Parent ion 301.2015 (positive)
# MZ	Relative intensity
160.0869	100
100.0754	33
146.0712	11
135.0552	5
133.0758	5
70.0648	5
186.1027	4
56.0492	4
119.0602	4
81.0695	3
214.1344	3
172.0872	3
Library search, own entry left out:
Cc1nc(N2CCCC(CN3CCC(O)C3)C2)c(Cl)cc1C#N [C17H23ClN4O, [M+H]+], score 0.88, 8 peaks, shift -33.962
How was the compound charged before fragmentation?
[M+H]+
Formula:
C17H24N4O
2D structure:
C1CCN(c2ccc(C#N)c(C)n2)CC1CN1CCOCC1
Which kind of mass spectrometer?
Orbitrap ID-X
Energy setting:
60% (normalized)
